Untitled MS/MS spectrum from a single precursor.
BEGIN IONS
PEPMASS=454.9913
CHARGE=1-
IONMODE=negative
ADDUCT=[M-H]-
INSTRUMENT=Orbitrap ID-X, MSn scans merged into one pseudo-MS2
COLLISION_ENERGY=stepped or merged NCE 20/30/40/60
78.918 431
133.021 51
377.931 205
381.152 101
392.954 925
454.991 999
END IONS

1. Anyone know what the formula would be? C17H15BrClFN4O3
2. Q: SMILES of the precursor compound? Cn1cnc2c(F)c(Nc3ccc(Br)cc3Cl)c(C(=O)NOCCO)cc21
3. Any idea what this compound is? Selumetinib
